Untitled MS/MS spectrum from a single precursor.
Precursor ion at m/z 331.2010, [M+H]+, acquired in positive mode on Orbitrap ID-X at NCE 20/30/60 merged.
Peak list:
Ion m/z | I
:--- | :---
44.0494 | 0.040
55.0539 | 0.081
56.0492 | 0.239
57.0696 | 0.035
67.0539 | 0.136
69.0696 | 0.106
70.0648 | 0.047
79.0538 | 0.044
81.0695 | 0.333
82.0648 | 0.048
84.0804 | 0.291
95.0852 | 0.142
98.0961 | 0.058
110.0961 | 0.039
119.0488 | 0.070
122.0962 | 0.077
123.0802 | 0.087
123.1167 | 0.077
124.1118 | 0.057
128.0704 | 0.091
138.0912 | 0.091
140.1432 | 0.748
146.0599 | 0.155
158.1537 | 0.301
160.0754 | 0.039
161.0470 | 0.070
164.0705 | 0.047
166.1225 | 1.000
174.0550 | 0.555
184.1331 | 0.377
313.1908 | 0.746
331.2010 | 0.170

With [M+H]+ as the ion type, we get M = 331.2010 - 1.0073 = 330.1937.
The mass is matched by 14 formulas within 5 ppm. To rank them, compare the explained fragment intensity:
C19H26N2O3 -1.9 ppm, 100%
C12H26N8OS -4.0 ppm, 87%
C13H27N6O2P +1.3 ppm, 76%
C12H23FN8O2 +2.8 ppm, 76%
Preferred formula C19H26N2O3 -- -1.9 ppm, RDBE 8, strongest fragment support.
With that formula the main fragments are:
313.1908 C19H25N2O2+, loss of water (H2O)
184.1331 C10H18NO2+, loss of C9H9NO
174.0550 C10H8NO2+, loss of C9H19NO
166.1225 C10H16NO+, loss of C9H11NO2
140.1432 C9H18N+, loss of C10H9NO3
Putative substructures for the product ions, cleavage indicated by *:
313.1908 *C(C)(C)CC1CCN(C(=O)c2cc3cc(OC)ccc3[nH]2)CC1
184.1331 *C(=O)N1CCC(CC(C)(C)O)CC1
174.0550 *C(=O)c1cc2cc(OC)ccc2[nH]1
166.1225 *C(=O)N1CCC(CC(*)(C)C)CC1
Compound: COc1ccc2[nH]c(C(=O)N3CCC(CC(C)(C)O)CC3)cc2c1; Formula: C19H26N2O3
Predicted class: Indoles and derivatives / Indolecarboxylic acids and derivatives
